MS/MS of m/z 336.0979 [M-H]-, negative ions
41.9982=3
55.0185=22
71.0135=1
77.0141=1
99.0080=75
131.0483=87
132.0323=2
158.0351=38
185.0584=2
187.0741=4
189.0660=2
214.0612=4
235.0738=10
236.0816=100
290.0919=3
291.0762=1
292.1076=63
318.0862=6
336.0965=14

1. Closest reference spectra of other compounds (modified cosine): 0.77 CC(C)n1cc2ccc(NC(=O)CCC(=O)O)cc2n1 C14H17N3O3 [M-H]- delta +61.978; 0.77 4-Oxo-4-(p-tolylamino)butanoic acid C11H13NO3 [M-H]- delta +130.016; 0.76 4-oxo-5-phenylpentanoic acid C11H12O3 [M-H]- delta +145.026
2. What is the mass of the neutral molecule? 337.1063
3. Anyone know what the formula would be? C18H15N3O4
4. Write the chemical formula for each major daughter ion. 236.0816 C14H10N3O-; 131.0483 C7H5N3-; 99.0080 C4H3O3-
5. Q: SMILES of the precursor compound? c1nn(C(=O)c2ccccc2)c2ccc(NC(=O)CCC(=O)O)cc12
6. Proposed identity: 4-[(1-benzoyl-1H-indazol-5-yl)amino]-4-oxobutanoic acid
7. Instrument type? Orbitrap ID-X, MSn scans merged into one pseudo-MS2
8. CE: NCE 20/30/40/60 merged
